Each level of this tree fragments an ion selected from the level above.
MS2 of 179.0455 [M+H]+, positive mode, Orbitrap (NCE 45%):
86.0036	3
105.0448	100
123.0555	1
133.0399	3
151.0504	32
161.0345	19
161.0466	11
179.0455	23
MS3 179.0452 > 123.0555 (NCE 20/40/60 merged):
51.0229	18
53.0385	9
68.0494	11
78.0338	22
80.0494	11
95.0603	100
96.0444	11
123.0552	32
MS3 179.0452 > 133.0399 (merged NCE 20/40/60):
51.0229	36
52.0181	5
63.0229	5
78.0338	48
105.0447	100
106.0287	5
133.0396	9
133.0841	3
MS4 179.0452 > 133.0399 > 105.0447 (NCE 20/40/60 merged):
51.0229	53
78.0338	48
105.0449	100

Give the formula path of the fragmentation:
C8H7N2O3+ -(C2O2)-> C6H7N2O+
C8H7N2O3+ -(CH2O2)-> C7H5N2O+ -(CO)-> C6H5N2+
formula	C8H6N2O3
smiles	O=C(O)c1cccc2[nH]c(=O)[nH]c12
